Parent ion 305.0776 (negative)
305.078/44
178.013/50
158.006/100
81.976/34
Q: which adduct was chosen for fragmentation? [M-H]-. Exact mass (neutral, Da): 306.0838. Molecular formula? C15H15FN2O2S. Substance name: N-{[4-(2-fluorophenyl)-1,3-thiazol-2-yl]methyl}oxolane-3-carboxamide. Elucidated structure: O=C(NCc1nc(-c2ccccc2F)cs1)C1CCOC1. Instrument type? Bruker timsTOF Pro 2. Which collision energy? 20/40/60 eV combined. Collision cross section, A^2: 175.5.
